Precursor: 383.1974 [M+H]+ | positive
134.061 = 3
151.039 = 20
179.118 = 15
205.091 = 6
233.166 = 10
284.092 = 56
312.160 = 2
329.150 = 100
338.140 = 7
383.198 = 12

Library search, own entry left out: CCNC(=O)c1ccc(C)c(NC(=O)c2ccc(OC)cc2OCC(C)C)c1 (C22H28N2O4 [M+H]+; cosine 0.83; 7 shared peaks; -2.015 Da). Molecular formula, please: C22H26N2O4. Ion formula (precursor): C22H27N2O4+. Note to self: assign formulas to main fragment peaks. 329.150 C18H21N2O4+; 284.092 C16H14NO4+; 151.039 C8H7O3+. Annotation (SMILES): CCNC(=O)c1ccc(C)c(NC(=O)c2ccc(OC)cc2OCC2CC2)c1. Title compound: 3-[2-(cyclopropylmethoxy)-4-methoxybenzamido]-N-ethyl-4-methylbenzamide. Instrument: Bruker timsTOF Pro 2. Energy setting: 20 eV. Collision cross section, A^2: 200.0.
